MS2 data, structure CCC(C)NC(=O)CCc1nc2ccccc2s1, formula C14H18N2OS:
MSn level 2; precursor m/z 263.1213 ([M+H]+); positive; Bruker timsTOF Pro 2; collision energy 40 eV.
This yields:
# > 30 %
162.0379,148.0220,190.0328
# 5–30 %
149.0294,109.0112,189.0490
